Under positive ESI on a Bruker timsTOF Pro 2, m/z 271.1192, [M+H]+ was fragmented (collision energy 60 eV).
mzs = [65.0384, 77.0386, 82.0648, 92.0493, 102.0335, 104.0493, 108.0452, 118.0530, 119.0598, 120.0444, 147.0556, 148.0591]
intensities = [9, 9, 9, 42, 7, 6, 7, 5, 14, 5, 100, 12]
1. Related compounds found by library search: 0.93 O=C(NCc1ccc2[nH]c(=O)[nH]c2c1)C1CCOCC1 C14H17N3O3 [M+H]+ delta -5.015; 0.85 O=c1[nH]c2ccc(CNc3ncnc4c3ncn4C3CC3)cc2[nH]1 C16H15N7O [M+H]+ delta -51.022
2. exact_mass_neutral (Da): 270.1117
3. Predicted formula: C14H14N4O2
4. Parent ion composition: C14H15N4O2+
5. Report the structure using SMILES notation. Cn1ccc(C(=O)NCc2ccc3[nH]c(=O)[nH]c3c2)c1
6. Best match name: 1-methyl-N-[(2-oxo-2,3-dihydro-1H-1,3-benzodiazol-5-yl)methyl]-1H-pyrrole-3-carboxamide
